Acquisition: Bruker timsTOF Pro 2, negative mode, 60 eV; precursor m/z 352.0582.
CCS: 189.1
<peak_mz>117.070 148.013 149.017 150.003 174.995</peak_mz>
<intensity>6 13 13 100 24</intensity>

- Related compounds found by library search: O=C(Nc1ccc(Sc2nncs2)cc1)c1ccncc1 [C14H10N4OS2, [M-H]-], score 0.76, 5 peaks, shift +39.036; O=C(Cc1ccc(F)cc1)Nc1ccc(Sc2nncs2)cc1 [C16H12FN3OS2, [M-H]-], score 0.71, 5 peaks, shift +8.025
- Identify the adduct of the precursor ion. [M-H]-
- Candidate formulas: C18H15N3OS2 (-0.5 ppm), C14H16Cl2F3N3 (-5.3 ppm), C9H13ClF5N5O2 (-6.6 ppm), C9H18F2NO9P (-9.2 ppm), C22H11NO4 (-9.4 ppm); 121 CHNOPSFCl formulas within 10 ppm
- What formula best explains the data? C18H15N3OS2
- Note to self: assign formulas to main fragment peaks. 150.003 C7H4NOS-, 117.070 C9H9-
- Identify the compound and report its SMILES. O=C(Nc1ccc(Sc2nncs2)cc1)C1(c2ccccc2)CC1
- Exam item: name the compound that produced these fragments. 1-phenyl-N-[4-(1,3,4-thiadiazol-2-ylsulfanyl)phenyl]cyclopropane-1-carboxamide
